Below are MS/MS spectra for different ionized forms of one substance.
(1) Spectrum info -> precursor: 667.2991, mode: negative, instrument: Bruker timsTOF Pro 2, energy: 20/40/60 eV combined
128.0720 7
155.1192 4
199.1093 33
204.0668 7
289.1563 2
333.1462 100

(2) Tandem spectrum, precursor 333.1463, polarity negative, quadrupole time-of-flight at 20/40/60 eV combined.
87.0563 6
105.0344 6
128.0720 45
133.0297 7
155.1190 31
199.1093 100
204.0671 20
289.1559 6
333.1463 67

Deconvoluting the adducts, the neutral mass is 334.1532 from 667.2991 as [2M-H]-; 334.1536 from 333.1463 as [M-H]-.
Anyone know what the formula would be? C17H22N2O5. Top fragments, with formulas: from the [2M-H]- precursor, 333.1462 C17H21N2O5-, 204.0668 C11H10NO3-, 199.1093 C9H15N2O3-, 155.1192 C8H15N2O-, 128.0720 C6H10NO2-. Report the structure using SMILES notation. CN(CC(=O)N1CCCC(C(=O)O)C1)C(=O)Cc1ccc(O)cc1.
